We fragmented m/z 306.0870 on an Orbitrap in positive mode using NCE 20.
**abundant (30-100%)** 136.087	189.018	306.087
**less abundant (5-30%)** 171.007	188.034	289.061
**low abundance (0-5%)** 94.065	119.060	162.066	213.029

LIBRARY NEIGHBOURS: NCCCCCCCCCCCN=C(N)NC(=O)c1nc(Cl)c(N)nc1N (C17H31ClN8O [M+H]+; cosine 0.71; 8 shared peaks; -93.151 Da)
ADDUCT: [M+H]+
CANDIDATE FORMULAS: C8H13FN7O3P (-1.4 ppm), C12H12ClN7O (+1.8 ppm), C10H16F4NO3P (-2.2 ppm), C8H17ClFN3O6 (+2.4 ppm); 29 CHNOPSFCl formulas within 5 ppm
FORMULA: C12H12ClN7O
FRAGMENTS: 289.061 C12H10ClN6O+; 171.007 C5H4ClN4O+; 136.087 C7H10N3+
CLASS: Diazines / Pyrazines
SMILES: N(C(=O)c1nc(Cl)c(N)nc1N)=C(N)Nc1ccccc1
